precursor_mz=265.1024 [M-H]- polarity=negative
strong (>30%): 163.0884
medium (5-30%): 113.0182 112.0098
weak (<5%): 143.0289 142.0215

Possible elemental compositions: C13H15F5 (+1.1 ppm), C8H13F3N6O (-2.3 ppm), C13H18N2O2S (+2.9 ppm), C12H20ClFO3 (+4.4 ppm), C9H18N2O7 (-6.5 ppm); 21 CHNOPSFCl formulas within 10 ppm. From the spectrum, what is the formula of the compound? C13H18N2O2S. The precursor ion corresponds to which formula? C13H17N2O2S-. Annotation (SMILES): O=C(Nc1ncc(CCO)s1)C1CC12CCCC2. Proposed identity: N-[5-(2-hydroxyethyl)-1,3-thiazol-2-yl]spiro[2.4]heptane-1-carboxamide. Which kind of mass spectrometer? Bruker timsTOF Pro 2. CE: 40 eV. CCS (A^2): 168.1.
